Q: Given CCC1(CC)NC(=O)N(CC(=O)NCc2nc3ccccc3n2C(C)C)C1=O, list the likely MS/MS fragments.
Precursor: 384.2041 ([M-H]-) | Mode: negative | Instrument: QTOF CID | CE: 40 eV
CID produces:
384.2058 [10] / 355.1652 [40] / 342.1576 [9] / 341.2005 [3] / 340.1423 [100] / 313.1199 [3] / 299.1528 [9] / 271.1212 [19] / 245.1405 [8] / 243.1265 [7] / 229.0735 [4] / 203.0939 [26] / 201.0772 [4] / 172.0519 [3] / 169.0985 [9] / 155.0824 [39] / 151.0145 [3] / 146.0720 [19] / 125.0352 [11] / 117.0449 [6]
CCS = 194.3
